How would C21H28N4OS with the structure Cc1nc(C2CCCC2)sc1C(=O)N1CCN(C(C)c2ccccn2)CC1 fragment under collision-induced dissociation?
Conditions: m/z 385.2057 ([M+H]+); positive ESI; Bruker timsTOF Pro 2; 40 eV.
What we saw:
194.0645, 100.0 (C10H12NOS+)
166.0692, 26.0 (C9H12NS+)
106.0658, 21.7 (C7H8N+)
280.1492, 4.1 (C14H22N3OS+)
306.1645, 3.7 (C16H24N3OS+)
237.1067, 3.4 (C12H17N2OS+)
